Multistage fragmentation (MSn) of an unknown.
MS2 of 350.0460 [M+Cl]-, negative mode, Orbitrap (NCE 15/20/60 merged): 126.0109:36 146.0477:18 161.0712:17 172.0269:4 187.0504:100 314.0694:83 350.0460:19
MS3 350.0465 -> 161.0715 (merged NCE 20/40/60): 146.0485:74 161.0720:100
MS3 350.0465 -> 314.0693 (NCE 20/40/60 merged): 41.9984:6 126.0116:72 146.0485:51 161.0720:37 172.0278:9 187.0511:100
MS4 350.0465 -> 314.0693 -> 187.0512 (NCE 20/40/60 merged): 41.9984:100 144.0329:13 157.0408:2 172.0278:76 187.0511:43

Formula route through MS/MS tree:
C16H14Cl2N3O2- -(C7H5Cl2NO)-> C9H9N2O-
C16H14Cl2N3O2- -(ClH)-> C16H13ClN3O2- -(C6H6ClN)-> C10H7N2O2-
Formula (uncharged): C16H14ClN3O2. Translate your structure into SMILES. O=C1Cc2cc(NC(=O)Nc3cccc(Cl)c3)ccc2N1C.
